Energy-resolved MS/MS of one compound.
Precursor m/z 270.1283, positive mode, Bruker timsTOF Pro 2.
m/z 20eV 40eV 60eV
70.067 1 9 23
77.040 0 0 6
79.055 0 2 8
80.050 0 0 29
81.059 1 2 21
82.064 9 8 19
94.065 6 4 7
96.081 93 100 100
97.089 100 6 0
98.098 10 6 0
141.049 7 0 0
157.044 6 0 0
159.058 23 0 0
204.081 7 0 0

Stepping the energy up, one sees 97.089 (C6H11N+) lose its lead to 96.081 (C6H10N+).
adduct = [M+H-H2O]+
fragments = 98.098 C6H12N+, 97.089 C6H11N+, 96.081 C6H10N+, 82.064 C5H8N+, 81.059 C5H7N+, 80.050 C5H6N+, 70.067 C4H8N+
formula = C12H21N3O3S
smiles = CC(C)c1nc(S(=O)(=O)N(C)CC(O)C2CC2)c[nH]1
